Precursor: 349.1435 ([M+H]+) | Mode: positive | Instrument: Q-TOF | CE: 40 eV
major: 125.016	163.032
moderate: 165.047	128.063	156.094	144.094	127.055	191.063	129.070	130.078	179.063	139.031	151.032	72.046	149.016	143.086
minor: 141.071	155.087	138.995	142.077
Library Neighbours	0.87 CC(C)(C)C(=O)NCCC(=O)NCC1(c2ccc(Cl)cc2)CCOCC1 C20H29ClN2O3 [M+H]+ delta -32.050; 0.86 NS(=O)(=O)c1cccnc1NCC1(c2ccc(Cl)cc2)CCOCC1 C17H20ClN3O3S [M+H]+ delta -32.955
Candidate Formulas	C15H20N6O2S (-1.8 ppm), C17H21ClN4O2 (+2.6 ppm), C13H19F3N6S (+5.2 ppm), C20H17FN4O (-6.9 ppm), C10H17F5N6O2 (+8.4 ppm); 82 CHNOPSFCl formulas within 10 ppm
Formula	C17H21ClN4O2
Smiles	O=C(CCn1ccnn1)NCC1(c2cccc(Cl)c2)CCOCC1
